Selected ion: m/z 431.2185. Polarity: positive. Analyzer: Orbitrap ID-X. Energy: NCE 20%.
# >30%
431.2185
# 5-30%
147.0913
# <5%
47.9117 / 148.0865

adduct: [M+H]+
neutral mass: 430.2117
candidate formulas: C24H26N6O2 (-1.2 ppm), C20H35Cl2F3N2 (-4.0 ppm), C29H31FS (-4.2 ppm), C23H30F4O3 (-4.4 ppm); 66 CHNOPSFCl formulas within 5 ppm
formula: C24H26N6O2
fragments: 147.0913 C9H11N2+
rdbe: 15
smiles: COc1ccc(-c2cc3nc(C)cc(N4CCN(c5ccccn5)CC4)n3n2)cc1OC
